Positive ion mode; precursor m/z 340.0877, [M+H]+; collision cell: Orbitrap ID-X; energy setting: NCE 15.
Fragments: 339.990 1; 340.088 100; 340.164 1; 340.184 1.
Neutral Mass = 339.0808
Candidate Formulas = C12H22Cl2F3NS (+0.6 ppm), C15H18ClN3O2S (-1.2 ppm), C9H17ClF3N3O5 (-1.4 ppm), C10H21ClF3N3S2 (-3.9 ppm), C11H19FN3O4PS (-4.0 ppm); 48 CHNOPSFCl formulas within 5 ppm
Formula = C15H18ClN3O2S
